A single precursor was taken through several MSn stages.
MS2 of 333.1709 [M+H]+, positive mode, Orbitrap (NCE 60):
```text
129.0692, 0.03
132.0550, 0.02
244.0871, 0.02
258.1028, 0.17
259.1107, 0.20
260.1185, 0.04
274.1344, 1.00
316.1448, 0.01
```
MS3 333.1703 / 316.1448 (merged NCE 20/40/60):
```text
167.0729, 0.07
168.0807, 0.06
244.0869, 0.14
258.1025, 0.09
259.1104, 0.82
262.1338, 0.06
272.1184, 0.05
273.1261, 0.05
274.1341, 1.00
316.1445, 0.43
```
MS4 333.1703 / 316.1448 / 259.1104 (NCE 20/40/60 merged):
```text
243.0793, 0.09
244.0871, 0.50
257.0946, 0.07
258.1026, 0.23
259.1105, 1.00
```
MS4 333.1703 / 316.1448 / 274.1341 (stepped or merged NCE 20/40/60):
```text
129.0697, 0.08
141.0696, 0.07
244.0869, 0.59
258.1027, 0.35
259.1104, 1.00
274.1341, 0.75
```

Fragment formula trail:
C20H21N4O+, minus H3N gives C20H18N3O+, minus C3H5O gives C17H13N3+
C20H21N4O+, minus H3N gives C20H18N3O+, minus C2H2O gives C18H16N3+
1. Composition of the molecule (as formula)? C20H20N4O
2. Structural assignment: Cc1ccc(-c2nc3n(C)c4ccccc4n3c2CCC(N)=O)cc1
